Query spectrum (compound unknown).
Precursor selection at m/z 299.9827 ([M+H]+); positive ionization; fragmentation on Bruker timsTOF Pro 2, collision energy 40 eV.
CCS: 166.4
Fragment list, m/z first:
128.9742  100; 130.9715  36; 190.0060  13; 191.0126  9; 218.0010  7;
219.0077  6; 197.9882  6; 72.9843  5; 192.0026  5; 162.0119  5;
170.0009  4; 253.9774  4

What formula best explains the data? C12H7Cl2NO4. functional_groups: carboxylic acid; amide; benzene ring; furan; aryl chloride. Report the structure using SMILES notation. O=C(O)c1cc(Cl)cc(NC(=O)c2ccc(Cl)o2)c1. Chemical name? 3-chloro-5-(5-chlorofuran-2-amido)benzoic acid.
